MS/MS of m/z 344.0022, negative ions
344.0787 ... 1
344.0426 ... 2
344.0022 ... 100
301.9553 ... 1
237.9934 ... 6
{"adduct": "[M-H]-", "formula": "C13H13Cl2N3O2S", "smiles": "CC(C)S(=O)(=O)c1ccccc1Nc1nc(Cl)ncc1Cl", "instrument": "Orbitrap ID-X", "collision_energy": "NCE 20"}
